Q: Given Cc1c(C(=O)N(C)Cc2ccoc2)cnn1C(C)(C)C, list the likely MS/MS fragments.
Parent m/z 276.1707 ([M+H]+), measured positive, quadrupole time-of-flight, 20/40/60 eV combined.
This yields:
109.040 999 C5H5N2O+
81.034 692 C5H5O+
220.108 682 C11H14N3O2+
276.171 356 C15H22N3O2+
165.103 176 C9H13N2O+
112.076 158 C6H10NO+
163.087 44 C9H11N2O+
152.082 42 C7H10N3O+
84.081 32 C5H10N+
94.066 31 C6H8N+
122.072 26 C6H8N3+
